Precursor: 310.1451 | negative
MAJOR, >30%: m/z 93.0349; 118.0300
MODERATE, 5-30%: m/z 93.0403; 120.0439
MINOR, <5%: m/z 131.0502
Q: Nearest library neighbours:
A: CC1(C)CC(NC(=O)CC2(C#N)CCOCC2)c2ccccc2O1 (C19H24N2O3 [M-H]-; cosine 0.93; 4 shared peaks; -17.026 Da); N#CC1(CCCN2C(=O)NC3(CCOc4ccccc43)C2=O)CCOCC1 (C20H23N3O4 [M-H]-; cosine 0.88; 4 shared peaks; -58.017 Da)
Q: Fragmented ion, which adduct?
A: [M-H]-
Q: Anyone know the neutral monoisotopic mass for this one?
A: 311.1521
Q: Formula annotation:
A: C19H21NO3
Q: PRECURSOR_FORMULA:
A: C19H20NO3-
Q: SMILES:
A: Cc1ccccc1CC(=O)NC1c2ccccc2OCC1CO
Q: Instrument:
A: Bruker timsTOF Pro 2
Q: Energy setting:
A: 60 eV
Q: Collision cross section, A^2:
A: 173.9
